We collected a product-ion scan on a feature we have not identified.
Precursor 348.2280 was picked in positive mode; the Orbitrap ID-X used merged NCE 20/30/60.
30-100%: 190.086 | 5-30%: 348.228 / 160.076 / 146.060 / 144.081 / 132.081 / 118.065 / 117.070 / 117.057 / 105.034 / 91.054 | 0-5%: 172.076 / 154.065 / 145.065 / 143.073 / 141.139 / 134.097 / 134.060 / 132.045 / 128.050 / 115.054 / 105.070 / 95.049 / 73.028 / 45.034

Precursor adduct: [M+H]+. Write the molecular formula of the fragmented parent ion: C19H30N3O3+. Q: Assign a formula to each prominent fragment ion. 190.086 C11H12NO2+; 160.076 C10H10NO+; 146.060 C9H8NO+; 144.081 C10H10N+; 132.081 C9H10N+; 117.070 C9H9+; 117.057 C8H7N+; 105.034 C7H5O+. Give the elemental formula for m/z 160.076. C10H10NO+. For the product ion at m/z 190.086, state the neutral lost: C8H18N2O. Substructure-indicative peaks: 105.034 = benzoyl. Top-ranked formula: C19H29N3O3. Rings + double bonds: 7. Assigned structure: CC(C)(O)CN1CCN(C(=O)c2ccccc2N2CCOCC2)CC1.
